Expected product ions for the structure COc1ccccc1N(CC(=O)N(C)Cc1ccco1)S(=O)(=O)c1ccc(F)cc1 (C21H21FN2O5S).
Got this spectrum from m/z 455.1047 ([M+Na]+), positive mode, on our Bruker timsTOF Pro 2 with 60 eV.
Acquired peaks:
- Strong: 158.058 [C8H9NNaO+]
- Medium: 175.055 80.011 [C2H3NNaO+]
- Weak: 253.092 190.090 162.078 110.063
